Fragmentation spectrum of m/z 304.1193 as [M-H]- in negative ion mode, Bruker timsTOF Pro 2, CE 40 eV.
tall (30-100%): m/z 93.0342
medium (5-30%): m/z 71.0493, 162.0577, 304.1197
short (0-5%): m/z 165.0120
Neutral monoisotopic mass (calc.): 305.1263. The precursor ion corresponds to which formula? C16H18NO5-. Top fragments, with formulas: 162.0577 C9H8NO2-; 93.0342 C6H5O-; 71.0493 C4H7O-. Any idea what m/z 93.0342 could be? C6H5O-. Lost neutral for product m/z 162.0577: C7H10O3. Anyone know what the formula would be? C16H19NO5. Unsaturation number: 8. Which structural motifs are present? carboxylic acid; amide; benzene ring; morpholine. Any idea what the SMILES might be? O=C(O)C1CN(C(=O)c2ccccc2OCC2CC2)CCO1.
